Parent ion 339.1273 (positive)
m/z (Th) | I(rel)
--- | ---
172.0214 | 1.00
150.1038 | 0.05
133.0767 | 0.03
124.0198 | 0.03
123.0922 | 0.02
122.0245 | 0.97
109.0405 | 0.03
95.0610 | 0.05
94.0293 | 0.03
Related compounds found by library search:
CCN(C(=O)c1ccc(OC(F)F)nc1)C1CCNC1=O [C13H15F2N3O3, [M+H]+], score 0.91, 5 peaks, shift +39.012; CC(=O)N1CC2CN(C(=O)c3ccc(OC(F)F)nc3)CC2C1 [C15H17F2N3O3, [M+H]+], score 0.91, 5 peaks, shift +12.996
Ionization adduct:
[M+H]+
So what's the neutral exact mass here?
338.1190
Provide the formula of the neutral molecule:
C15H16F2N4O3
For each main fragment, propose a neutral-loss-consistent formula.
172.0214 C7H4F2NO2+, 124.0198 C6H3FNO+
Which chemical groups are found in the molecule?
amide, pyridine, pyrazole
Please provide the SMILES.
Cn1cc(C2OCCC2NC(=O)c2ccc(OC(F)F)nc2)cn1
MS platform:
Bruker timsTOF Pro 2
CE:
40 eV
CCS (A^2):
185.9
